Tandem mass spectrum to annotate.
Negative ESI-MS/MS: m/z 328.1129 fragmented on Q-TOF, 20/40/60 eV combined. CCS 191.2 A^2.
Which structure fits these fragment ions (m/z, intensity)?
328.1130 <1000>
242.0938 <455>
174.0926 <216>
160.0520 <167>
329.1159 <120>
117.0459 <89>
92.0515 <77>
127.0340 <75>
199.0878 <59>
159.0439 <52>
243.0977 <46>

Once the [M-H]- adduct is accounted for, M = 328.1129 + 1.0073 = 329.1202 Da.
54 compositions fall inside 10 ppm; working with C17H19N3O2S (+1.2 ppm; RDBE 10).
Breaking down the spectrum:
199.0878 C12H11N2O-, loss of C5H7NOS
174.0926 C11H12NO-, loss of C6H6N2OS
127.0340 C5H7N2S-, loss of C12H11NO2
117.0459 C7H5N2-, loss of C10H13NO2S
92.0515 C6H6N-, loss of C11H12N2O2S
Rough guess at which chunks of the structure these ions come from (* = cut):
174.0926 *c1ccc(NC(=O)C2CC2C)cc1
127.0340 *Nc1nc(C)c(C)s1
92.0515 *Nc1ccc(*)cc1
Solution: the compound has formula C17H19N3O2S and SMILES Cc1nc(NC(=O)c2ccc(NC(=O)C3CC3C)cc2)sc1C.
Stereo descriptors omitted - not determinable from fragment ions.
